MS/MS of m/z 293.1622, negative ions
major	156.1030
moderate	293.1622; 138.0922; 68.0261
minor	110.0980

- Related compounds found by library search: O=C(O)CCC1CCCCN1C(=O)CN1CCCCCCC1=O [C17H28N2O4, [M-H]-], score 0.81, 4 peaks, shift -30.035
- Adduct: [M-H]-
- Formula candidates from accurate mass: C14H22N4O3 (+1.0 ppm), C12H24F2N4S (+1.7 ppm), C14H25ClF2N2 (+6.9 ppm); 13 CHNOPSFCl formulas within 10 ppm
- Top-ranked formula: C14H22N4O3
- Formula, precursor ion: C14H21N4O3-
- Exercise: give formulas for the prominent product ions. 156.1030 C8H14NO2-; 138.0922 C8H12NO-; 110.0980 C7H12N-; 68.0261 C2H2N3-
- Resolved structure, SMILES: O=C(O)CCC1CCCCN1C(=O)CCCn1cncn1
- Which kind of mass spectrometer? Bruker timsTOF Pro 2
- Which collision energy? 20/40/60 eV combined
- CCS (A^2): 168.7
